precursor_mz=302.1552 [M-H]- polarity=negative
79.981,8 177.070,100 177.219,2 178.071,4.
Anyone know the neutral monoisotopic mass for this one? 303.1617
Which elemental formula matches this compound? C13H25N3O3S
Assign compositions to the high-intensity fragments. 177.070 C6H13N2O2S-, 79.981 H2NO2S-
Structural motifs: sulfonamide; urea; piperidine; prenyl
Name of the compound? N-(4-methylpent-3-en-1-yl)-4-(sulfamoylmethyl)piperidine-1-carboxamide
Write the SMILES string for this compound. CC(C)=CCCNC(=O)N1CCC(CS(N)(=O)=O)CC1
Instrument: Bruker timsTOF Pro 2
CE: 20 eV
Collision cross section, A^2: 181.7
